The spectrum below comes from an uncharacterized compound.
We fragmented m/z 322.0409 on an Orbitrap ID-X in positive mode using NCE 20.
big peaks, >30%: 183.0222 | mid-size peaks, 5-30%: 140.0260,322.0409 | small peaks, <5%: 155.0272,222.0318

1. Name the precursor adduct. [M+H]+
2. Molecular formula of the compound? C14H12ClN3O2S
3. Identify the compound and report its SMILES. O=C(Nc1nccs1)C1CC(=O)N(c2cccc(Cl)c2)C1
